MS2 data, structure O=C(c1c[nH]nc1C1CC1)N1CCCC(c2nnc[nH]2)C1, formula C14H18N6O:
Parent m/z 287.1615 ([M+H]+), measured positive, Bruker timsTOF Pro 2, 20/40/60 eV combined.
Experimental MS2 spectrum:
peak_list = {80.0496: (29.3, "C5H6N+"), 107.0607: (33.7, "C6H7N2+"), 124.0873: (23.1, "C6H10N3+"), 135.0558: (46.4, "C7H7N2O+"), 151.0988: (5.9, "C7H11N4+"), 153.1141: (100.0, "C7H13N4+"), 179.0934: (10.3, "C8H11N4O+"), 287.1622: (25.1, "C14H19N6O+")}
Collision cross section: 165.3
